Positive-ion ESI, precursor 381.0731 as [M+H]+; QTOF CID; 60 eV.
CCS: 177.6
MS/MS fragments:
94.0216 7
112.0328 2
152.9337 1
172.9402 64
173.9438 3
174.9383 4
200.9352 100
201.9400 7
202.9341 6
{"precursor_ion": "C16H19BrFN4O+", "formula": "C16H18BrFN4O", "smiles": "CC(C)Cc1nnc2n1CCN(C(=O)c1ccc(F)cc1Br)C2", "name": "7-(2-bromo-4-fluorobenzoyl)-3-(2-methylpropyl)-5H,6H,7H,8H-[1,2,4]triazolo[4,3-a]pyrazine"}
